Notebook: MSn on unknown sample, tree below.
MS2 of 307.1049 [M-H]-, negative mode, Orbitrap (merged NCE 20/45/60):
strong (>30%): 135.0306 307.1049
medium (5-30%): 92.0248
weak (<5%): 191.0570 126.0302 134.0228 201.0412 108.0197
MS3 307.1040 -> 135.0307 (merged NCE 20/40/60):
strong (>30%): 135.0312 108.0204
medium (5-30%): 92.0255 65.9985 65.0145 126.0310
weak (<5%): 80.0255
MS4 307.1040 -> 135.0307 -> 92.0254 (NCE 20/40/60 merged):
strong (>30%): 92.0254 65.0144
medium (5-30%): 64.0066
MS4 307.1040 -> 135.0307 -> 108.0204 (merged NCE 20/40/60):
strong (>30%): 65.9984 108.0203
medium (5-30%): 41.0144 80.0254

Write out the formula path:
C13H15N4O5- -(C8H12O4)-> C5H3N4O- -(CHNO)-> C4H2N3-
C13H15N4O5- -(C8H12O4)-> C5H3N4O- -(CHN)-> C4H2N3O-
Question: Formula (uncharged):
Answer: C13H16N4O5
Question: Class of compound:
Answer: Nucleosides, nucleotides, and analogues / Purine nucleosides
Question: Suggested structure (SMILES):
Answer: CC1(C)OC2C(CO)OC(n3cnc4c(=O)nc[nH]c43)C2O1
Question: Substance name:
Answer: 2',3'-O-Isopropylideneinosine
